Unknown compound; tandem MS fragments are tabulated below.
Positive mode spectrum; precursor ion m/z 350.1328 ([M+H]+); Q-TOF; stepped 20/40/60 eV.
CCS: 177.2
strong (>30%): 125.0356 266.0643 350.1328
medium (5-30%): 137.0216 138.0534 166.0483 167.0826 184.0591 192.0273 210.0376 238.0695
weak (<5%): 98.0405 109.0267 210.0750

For [M+H]+ the neutral molecule weighs 350.1328 - 1.0073 = 349.1255.
Formula: C14H18F3N3O4, +1.7 ppm, RDBE 6 (one of 75 candidates at 10 ppm).
Fragment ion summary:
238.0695 C9H11F3NO3+, loss of C5H8N2O
210.0376 C7H7F3NO3+, loss of C7H12N2O
192.0273 C7H5F3NO2+, loss of C7H14N2O2
184.0591 C6H9F3NO2+, loss of C8H10N2O2
166.0483 C6H7F3NO+, loss of C8H12N2O3
138.0534 C5H7F3N+, loss of C9H12N2O4
137.0216 C5H4F3O+, loss of C9H15N3O3
It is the C14H18F3N3O4 compound drawn as CC(C)c1noc(CCC(=O)N2CC(C(=O)O)C(C(F)(F)F)C2)n1.
